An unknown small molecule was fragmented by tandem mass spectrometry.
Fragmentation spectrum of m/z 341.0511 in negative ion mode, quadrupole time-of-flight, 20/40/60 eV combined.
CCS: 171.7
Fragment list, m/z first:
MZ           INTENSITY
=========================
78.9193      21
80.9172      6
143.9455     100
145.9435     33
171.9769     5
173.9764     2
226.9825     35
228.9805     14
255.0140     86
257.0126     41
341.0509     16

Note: [M-H]- assumed; M = 341.0511 + 1.0073 = 342.0584 Da.
The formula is C14H19BrN2O3 (+1.4 ppm, RDBE 6).
Fragment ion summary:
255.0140 C10H12BrN2O-, loss of C4H6O2
226.9825 C8H8BrN2O-, loss of C6H10O2
171.9769 C6H7BrN-, loss of C8H11NO3
143.9455 C4H3BrN-, loss of C10H15NO3
78.9193 Br-, loss of C14H18N2O3; bromide
Best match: CCn1cc(Br)cc1C(=O)N(CC(C)C(=O)O)C1CC1 [C14H19BrN2O3]
